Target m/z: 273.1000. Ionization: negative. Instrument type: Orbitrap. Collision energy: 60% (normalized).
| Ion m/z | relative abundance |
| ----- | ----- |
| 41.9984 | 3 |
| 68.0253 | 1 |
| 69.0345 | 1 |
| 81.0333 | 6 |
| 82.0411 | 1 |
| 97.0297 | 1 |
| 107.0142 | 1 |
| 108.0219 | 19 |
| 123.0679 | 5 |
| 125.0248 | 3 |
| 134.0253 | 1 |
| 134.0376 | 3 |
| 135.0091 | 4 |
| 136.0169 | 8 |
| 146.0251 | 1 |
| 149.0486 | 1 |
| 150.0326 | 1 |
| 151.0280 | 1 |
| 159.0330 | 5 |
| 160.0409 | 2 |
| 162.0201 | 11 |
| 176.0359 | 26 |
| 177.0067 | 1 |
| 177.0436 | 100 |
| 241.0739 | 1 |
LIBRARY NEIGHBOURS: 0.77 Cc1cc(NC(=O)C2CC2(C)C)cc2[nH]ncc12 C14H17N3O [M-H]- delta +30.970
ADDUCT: [M-H]-
FORMULA: C13H14N4O3
PRECURSOR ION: C13H13N4O3-
DIAGNOSTIC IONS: 41.9984 = cyanate
SMILES: COc1ccc(O)c(C(=O)N2CCn3cnnc3C2)c1
